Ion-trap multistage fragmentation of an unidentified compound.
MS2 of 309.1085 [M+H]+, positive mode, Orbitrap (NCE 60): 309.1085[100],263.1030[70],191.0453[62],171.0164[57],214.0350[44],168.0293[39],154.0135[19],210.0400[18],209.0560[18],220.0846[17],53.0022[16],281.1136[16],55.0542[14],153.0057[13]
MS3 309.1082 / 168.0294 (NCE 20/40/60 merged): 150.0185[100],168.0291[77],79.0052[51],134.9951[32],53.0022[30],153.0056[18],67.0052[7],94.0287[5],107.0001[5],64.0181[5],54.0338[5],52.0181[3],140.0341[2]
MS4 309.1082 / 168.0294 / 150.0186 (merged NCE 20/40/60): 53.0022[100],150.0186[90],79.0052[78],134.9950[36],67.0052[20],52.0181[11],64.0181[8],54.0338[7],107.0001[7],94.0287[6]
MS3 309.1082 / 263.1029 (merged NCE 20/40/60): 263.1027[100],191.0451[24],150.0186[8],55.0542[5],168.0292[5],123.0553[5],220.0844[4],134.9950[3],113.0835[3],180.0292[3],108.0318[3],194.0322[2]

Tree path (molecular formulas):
C14H17N2O6+, minus C7H11NO2 gives C7H6NO4+, minus H2O gives C7H4NO3+
C14H17N2O6+, minus CH2O2 gives C13H15N2O4+
FORMULA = C14H16N2O6
SMILES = COc1c2n(cc(C(=O)O)c1=O)CC1OCCC(C)N1C2=O
